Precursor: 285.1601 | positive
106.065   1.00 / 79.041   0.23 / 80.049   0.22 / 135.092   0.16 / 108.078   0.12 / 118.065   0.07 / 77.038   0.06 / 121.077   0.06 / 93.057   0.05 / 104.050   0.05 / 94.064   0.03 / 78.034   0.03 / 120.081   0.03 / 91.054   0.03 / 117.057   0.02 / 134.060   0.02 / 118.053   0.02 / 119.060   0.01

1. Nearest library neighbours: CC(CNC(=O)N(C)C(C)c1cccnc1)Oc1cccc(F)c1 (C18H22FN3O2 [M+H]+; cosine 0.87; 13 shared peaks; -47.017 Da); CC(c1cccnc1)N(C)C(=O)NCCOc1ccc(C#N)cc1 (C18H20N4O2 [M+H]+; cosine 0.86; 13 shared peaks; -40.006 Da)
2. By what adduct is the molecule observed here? [M+H]+
3. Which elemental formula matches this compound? C17H20N2O2
4. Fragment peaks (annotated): 135.092 C8H11N2+; 121.077 C7H9N2+; 118.065 C8H8N+; 106.065 C7H8N+; 93.057 C6H7N+; 80.049 C5H6N+; 79.041 C5H5N+; 77.038 C6H5+
5. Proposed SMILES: CCC(NC(=O)C(C)Oc1ccccc1)c1ccncc1
6. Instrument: Bruker timsTOF Pro 2
7. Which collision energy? 60 eV
8. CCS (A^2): 174.8
